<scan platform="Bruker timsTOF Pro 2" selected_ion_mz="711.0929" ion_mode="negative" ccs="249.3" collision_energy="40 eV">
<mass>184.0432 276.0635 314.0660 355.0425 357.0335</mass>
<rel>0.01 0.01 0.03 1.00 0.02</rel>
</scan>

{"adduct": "[2M-H]-", "neutral_mass": "356.0501", "formula": "C14H16N2O5S2", "smiles": "CNS(=O)(=O)c1ccc(Oc2ccc(S(=O)(=O)NC)cc2)cc1"}
